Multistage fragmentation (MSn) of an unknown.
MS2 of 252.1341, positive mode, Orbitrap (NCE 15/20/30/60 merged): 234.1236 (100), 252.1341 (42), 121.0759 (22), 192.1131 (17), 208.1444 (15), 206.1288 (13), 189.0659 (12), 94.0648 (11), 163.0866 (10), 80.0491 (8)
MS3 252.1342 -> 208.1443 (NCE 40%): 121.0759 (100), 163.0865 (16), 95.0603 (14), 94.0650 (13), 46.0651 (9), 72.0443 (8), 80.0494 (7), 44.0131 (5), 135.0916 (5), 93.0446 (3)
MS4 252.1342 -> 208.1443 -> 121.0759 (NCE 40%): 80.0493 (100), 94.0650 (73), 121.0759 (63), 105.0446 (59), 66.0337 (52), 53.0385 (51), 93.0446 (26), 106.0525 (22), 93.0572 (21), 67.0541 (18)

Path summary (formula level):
C12H18N3O3+ -(CO2)-> C11H18N3O+ -(C4H9NO)-> C7H9N2+
ADDUCT: [M+H]+
FORMULA: C12H17N3O3
SMILES: CCN1C(=O)CCC(C(=O)O)C1c1cnn(C)c1
